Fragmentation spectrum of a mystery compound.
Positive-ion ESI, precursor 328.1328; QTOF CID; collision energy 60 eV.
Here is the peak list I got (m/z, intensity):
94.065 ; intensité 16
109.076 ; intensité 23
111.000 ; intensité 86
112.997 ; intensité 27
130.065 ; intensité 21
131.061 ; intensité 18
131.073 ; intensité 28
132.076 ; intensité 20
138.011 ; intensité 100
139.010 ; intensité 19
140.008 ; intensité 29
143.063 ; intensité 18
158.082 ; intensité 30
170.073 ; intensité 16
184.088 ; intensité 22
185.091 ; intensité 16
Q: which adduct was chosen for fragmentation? [M+H]+. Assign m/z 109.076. C6H9N2+. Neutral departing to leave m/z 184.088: C6H9ClN2. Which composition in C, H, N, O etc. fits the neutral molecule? C17H18ClN5. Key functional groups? aniline nitrogen, benzene ring, pyrazole, pyrimidine, aryl chloride. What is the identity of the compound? 1-(2-chlorophenyl)-5-(propan-2-yl)-N-[(pyrimidin-5-yl)methyl]-1H-pyrazol-4-amine. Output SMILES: CC(C)c1c(NCc2cncnc2)cnn1-c1ccccc1Cl.
